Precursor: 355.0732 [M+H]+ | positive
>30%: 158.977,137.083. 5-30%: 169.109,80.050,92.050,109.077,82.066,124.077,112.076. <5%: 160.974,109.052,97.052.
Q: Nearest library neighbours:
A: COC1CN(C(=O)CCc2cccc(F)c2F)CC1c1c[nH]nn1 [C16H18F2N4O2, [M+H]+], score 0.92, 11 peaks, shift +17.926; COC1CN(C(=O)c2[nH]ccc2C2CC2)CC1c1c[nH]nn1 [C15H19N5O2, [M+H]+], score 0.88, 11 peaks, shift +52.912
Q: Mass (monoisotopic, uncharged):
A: 354.0650
Q: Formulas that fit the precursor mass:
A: C15H16Cl2N4O2 (+2.5 ppm), C11H9ClF2N10 (-2.5 ppm), C17H14F3O3P (+7.5 ppm); 142 CHNOPSFCl formulas within 10 ppm
Q: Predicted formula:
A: C15H16Cl2N4O2
Q: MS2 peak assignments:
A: 169.109 C7H13N4O+; 158.977 C7H5Cl2+; 80.050 C5H6N+
Q: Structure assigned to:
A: 2-(2,3-dichlorophenyl)-1-[(3S,4S)-3-methoxy-4-(1H-1,2,3-triazol-4-yl)pyrrolidin-1-yl]ethan-1-one
Q: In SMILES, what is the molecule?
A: C(=O)(Cc1cccc(Cl)c1Cl)N1CC(OC)C(c2c[nH]nn2)C1
Q: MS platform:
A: Bruker timsTOF Pro 2
Q: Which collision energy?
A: 40 eV
Q: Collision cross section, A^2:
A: 177.8
